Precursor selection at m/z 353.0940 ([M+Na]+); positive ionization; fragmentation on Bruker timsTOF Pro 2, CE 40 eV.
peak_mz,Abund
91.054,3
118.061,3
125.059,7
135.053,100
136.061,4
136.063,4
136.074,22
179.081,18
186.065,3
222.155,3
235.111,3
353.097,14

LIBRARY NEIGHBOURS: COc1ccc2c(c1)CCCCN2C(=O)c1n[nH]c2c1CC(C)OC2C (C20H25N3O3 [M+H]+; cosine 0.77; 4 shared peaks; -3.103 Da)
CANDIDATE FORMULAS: C14H19FN2O4S (-0.5 ppm), C8H23N6O2PS2 (-4.2 ppm), C10H18F3N4O3P (-6.3 ppm), C14H14N6O4 (-8.7 ppm), C11H23ClN2O5S (+9.6 ppm); 72 CHNOPSFCl formulas within 10 ppm
FORMULA: C14H19FN2O4S
SMILES: COCC1(C(N)=O)CCCN1S(=O)(=O)c1ccc(C)cc1F
